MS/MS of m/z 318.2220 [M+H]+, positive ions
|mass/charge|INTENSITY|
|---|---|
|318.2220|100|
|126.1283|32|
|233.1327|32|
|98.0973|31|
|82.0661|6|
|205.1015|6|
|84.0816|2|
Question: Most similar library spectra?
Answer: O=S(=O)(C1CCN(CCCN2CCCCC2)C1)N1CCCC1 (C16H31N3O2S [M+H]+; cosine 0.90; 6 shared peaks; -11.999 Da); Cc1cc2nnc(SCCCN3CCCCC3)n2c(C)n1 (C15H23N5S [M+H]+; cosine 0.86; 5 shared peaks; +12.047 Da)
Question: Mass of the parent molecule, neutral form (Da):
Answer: 317.2137
Question: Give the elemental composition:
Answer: C15H31N3O2S
Question: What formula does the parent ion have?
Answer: C15H32N3O2S+
Question: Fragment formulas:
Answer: 233.1327 C10H21N2O2S+, 205.1015 C8H17N2O2S+, 126.1283 C8H16N+, 98.0973 C6H12N+, 82.0661 C5H8N+
Question: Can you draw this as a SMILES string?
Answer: CC(C)NS(=O)(=O)C1CCN(CCCN2CCCCC2)C1
Question: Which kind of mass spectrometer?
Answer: Bruker timsTOF Pro 2
Question: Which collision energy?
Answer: stepped 20/40/60 eV
Question: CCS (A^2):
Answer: 171.2
